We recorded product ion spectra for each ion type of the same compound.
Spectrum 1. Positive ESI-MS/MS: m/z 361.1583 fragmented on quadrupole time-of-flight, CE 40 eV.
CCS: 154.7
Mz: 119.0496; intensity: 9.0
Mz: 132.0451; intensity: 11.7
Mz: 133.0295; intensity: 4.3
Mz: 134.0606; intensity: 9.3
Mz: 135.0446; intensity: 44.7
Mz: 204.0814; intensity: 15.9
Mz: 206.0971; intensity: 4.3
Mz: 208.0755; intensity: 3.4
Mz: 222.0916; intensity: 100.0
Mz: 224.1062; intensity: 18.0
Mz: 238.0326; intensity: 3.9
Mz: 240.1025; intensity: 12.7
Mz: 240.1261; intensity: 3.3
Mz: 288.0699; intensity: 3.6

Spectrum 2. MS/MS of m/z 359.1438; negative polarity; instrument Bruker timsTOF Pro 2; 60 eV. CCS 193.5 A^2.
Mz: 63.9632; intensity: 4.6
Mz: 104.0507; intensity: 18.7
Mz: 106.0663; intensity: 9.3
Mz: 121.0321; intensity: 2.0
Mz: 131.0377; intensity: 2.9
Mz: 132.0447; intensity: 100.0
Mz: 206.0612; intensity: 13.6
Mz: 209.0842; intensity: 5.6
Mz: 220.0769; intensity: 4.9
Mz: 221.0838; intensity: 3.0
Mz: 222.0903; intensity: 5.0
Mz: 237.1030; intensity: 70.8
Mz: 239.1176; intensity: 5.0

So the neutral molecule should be 360.1510 from 361.1583 as [M+H]+; 360.1511 from 359.1438 as [M-H]-.
Neutral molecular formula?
C19H24N2O3S
Which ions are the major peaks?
from the [M+H]+ precursor, 224.1062 C15H14NO+, 222.0916 C15H12NO+, 204.0814 C15H10N+, 134.0606 C8H8NO+, 132.0451 C8H6NO+
Suggested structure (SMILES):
NCc1cccc(C(=O)Nc2cccc(CS(=O)(=O)C(C)(C)C)c2)c1
Which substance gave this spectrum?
3-(aminomethyl)-N-{3-[(2-methylpropane-2-sulfonyl)methyl]phenyl}benzamide
